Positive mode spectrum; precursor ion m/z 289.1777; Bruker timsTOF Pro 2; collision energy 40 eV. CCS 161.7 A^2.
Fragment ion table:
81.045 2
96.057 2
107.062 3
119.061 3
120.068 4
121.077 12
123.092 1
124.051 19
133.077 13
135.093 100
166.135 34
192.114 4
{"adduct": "[M+H]+", "neutral_mass": "288.1699", "formula": "C14H20N6O", "smiles": "CN(CC1CCn2ccnc2C1)C(=O)Nc1ccn(C)n1"}
